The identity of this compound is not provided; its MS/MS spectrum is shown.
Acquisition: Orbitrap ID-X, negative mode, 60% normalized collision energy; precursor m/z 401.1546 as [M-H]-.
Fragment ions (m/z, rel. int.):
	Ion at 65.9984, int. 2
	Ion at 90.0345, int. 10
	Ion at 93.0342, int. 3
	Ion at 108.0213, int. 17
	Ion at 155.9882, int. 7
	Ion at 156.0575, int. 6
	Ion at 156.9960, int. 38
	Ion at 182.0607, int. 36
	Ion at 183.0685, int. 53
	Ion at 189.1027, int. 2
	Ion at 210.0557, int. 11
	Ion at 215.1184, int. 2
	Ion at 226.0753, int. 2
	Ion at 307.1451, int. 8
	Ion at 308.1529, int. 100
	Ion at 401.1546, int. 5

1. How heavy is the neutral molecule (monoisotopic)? 402.1613
2. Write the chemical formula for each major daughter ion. 156.9960 C6H5O3S-; 155.9882 C6H4O3S-; 90.0345 C6H4N-
3. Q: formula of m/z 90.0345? C6H4N-
4. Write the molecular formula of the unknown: C21H26N2O4S
5. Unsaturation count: 10
6. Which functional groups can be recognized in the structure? amide, aniline nitrogen, sulfonamide, benzene ring
7. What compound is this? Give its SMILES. CCOc1ccc(S(=O)(=O)Nc2ccccc2C(=O)NC2CCCCC2)cc1
